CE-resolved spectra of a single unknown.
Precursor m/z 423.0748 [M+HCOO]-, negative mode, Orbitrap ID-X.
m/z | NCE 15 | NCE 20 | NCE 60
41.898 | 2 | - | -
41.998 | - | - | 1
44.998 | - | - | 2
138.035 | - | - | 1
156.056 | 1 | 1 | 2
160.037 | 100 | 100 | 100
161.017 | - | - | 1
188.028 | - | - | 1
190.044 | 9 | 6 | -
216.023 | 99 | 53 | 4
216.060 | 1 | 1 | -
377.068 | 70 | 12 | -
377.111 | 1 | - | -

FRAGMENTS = 377.068 C17H12F3N4OS-
FORMULA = C17H13F3N4OS
SMILES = O=C(NCc1nccnc1-c1ccsc1)Nc1ccc(C(F)(F)F)cc1
